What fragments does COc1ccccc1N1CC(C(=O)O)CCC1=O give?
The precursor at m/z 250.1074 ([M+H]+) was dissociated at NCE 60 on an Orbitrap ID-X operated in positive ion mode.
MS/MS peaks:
79.054:4[C6H7+] 91.054:6[C7H7+] 93.057:9[C6H7N+] 95.049:3[C6H7O+] 106.065:4[C7H8N+] 107.049:3[C7H7O+] 108.080:4[C7H10N+] 118.065:3[C8H8N+] 120.044:57[C7H6NO+] 121.052:100[C7H7NO+] 134.060:3[C8H8NO+] 136.075:38[C8H10NO+]
